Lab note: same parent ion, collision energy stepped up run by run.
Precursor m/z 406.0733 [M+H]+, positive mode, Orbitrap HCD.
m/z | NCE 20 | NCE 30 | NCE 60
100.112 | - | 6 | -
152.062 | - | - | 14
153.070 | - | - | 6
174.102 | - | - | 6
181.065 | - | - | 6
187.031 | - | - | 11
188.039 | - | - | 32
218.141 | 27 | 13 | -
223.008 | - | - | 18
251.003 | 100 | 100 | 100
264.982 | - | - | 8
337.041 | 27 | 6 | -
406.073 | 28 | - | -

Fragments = 337.041 C17H15Cl2O3+, 251.003 C13H9Cl2O+, 223.008 C12H9Cl2+, 187.031 C12H8Cl+
Formula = C19H17Cl2N3O3
Smiles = CC1COC(Cn2cncn2)(c2ccc(Oc3ccc(Cl)cc3)cc2Cl)O1
Name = Difenoconazole
